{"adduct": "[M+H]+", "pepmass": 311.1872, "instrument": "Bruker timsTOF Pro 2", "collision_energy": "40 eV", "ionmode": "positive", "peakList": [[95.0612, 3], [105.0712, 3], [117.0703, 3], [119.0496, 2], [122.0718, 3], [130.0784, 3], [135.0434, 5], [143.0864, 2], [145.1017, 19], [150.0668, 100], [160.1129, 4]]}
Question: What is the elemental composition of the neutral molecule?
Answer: C18H22N4O
Question: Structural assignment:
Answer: CCc1ncc(NC(=O)N2CCCC2c2cccc(C)c2)cn1
Question: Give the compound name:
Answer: N-(2-ethylpyrimidin-5-yl)-2-(3-methylphenyl)pyrrolidine-1-carboxamide
